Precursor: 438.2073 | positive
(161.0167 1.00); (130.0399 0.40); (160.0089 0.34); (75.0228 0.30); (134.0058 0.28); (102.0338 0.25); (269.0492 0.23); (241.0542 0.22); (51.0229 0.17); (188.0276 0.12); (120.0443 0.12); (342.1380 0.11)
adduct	[M+H]+
neutral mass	437.1998
formula	C22H27N7OS
smiles	c1cccc2nc(SCC(=O)N(CC)CC)n3nc(CCn4nc(C)cc4C)nc3c12
instrument	Orbitrap ID-X, MSn scans merged into one pseudo-MS2
collision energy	NCE 20/30/40/45/60 merged
